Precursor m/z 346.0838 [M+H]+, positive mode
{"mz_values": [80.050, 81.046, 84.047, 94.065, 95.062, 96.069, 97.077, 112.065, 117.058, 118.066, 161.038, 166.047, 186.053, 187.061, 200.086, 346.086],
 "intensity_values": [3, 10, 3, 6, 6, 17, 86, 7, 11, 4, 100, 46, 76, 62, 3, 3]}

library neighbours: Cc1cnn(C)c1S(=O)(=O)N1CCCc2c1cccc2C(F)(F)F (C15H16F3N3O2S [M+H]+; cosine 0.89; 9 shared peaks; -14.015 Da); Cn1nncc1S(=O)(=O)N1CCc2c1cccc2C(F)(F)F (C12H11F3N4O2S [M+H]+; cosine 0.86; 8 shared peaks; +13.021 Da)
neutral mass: 345.0759
candidate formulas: C17H16FN3S2 (-1.3 ppm), C14H14F3N3O2S (+1.9 ppm), C10H10F3N9S (+9.6 ppm); 97 CHNOPSFCl formulas within 10 ppm
formula: C14H14F3N3O2S
groups: aniline nitrogen; sulfonamide; benzene ring; pyrazole; trifluoromethyl
name: 1-[(1,4-dimethyl-1H-pyrazol-5-yl)sulfonyl]-4-(trifluoromethyl)-2,3-dihydro-1H-indole
smiles: Cc1cnn(C)c1S(=O)(=O)N1CCc2c1cccc2C(F)(F)F
instrument: Bruker timsTOF Pro 2
collision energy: 40 eV
ccs: 168.2
